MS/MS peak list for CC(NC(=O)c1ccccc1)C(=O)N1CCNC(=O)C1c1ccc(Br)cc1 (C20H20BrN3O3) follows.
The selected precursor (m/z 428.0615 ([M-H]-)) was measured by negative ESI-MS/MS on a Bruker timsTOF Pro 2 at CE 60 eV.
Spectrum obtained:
mz,intensity,formula
77.0392,97,C6H5-
78.9188,999,Br-
96.0454,64,C5H6NO-
119.0493,41,C8H7O-
120.0440,47,C7H6NO-
121.0299,125,
130.0656,163,C9H8N-
Collision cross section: 197.2
